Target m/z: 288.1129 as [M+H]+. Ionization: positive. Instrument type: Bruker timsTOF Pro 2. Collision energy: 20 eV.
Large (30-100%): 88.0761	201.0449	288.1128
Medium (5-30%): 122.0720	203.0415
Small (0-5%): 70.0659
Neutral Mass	287.1052
Precursor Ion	C10H18N5O3S+
Fragments	201.0449 C6H9N4O2S+, 122.0720 C6H8N3+, 88.0761 C4H10NO+
Neutral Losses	C4H9NO (morpholine) to 201.0449
Formula	C10H17N5O3S
Rdbe	5
Groups	sulfonamide; morpholine
Smiles	O=S(=O)(NC1CCCn2ncnc21)N1CCOCC1
